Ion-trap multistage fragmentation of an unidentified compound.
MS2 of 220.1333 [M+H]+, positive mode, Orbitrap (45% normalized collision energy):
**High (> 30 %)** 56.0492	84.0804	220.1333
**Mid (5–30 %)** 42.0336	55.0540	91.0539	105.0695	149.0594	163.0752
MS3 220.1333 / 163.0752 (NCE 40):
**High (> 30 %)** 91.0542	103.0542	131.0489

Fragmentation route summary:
C13H18NO2+, minus C3H7N gives C10H11O2+
1. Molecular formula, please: C13H17NO2
2. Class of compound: Organoheterocyclic compounds / Piperidines
3. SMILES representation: COC(=O)c1ccc(C2CCNCC2)cc1
